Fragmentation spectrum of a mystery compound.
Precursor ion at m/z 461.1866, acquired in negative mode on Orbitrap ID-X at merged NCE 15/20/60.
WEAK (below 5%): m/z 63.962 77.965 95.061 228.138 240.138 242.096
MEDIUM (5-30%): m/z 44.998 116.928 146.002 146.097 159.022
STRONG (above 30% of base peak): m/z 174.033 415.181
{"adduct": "[M+HCOO]-", "precursor_ion": "C22H29N4O5S-", "formula": "C21H28N4O3S", "smiles": "CCn1cnc(S(=O)(=O)N2CCC(C(=O)Nc3cccc4c3CCCC4)CC2)c1"}
